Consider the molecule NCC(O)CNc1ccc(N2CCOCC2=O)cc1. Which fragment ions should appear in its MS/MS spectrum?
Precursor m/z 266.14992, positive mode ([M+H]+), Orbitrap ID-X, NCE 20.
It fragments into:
74.05985	14
193.09695	4
205.09709	41
219.11279	6
231.11269	21
249.12308	17
266.14969	100
